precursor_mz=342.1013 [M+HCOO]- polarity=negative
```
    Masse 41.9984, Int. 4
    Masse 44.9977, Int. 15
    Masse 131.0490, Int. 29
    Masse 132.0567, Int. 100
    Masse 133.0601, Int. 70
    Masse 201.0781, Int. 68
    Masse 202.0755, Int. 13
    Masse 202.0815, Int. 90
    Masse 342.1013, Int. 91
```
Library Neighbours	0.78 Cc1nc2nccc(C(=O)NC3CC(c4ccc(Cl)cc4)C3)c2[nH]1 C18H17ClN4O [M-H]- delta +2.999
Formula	C14H19NO4S
Rdbe	6
Smiles	c1(C)ccc(OC)c(S(=O)(=O)N2CC(O)(C3CC3)C2)c1
Instrument	Orbitrap ID-X, MSn scans merged into one pseudo-MS2
Collision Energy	stepped or merged NCE 20/40/45/60
